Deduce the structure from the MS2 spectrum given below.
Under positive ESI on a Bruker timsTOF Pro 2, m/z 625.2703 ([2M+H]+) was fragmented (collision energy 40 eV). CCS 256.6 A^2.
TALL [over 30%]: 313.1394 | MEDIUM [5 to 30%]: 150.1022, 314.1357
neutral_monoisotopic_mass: 312.1310. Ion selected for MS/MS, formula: C26H31F6N12+. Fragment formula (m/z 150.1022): C8H12N3+. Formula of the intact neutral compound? C13H15F3N6. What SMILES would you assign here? CCc1nnc2n1CC(Nc1nccc(C(F)(F)F)n1)CC2.
